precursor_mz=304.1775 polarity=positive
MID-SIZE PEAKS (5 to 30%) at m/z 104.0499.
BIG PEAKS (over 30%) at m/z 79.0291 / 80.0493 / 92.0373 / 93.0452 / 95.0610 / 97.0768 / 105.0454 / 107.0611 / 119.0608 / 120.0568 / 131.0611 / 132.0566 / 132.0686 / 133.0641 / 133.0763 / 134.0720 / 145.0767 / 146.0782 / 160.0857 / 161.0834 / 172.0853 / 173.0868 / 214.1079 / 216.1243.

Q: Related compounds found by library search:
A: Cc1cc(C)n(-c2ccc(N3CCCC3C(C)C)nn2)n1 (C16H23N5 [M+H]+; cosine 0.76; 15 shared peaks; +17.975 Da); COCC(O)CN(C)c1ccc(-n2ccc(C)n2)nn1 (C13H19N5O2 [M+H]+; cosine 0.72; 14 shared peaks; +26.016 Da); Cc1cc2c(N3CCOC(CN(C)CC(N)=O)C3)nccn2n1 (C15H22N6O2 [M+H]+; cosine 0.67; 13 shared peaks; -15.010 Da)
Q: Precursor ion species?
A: [M+H]+
Q: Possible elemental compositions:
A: C7H23ClFN9O (+1.4 ppm), C12H22FN5O3 (-1.5 ppm), C15H21N5O2 (+2.3 ppm), C10H22ClN9 (+5.1 ppm), C12H25N5O2S (-8.8 ppm); 14 CHNOPSFCl formulas within 10 ppm
Q: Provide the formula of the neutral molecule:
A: C15H21N5O2
Q: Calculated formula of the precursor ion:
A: C15H22N5O2+
Q: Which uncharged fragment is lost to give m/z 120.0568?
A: C9H16N2O2
Q: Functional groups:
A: methoxy, morpholine, pyrazole
Q: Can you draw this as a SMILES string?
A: COCC1CN(c2ccc(-n3nc(C)cc3C)nn2)CCO1
Q: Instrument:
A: Bruker timsTOF Pro 2
Q: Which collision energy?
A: 60 eV
Q: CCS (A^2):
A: 171.8
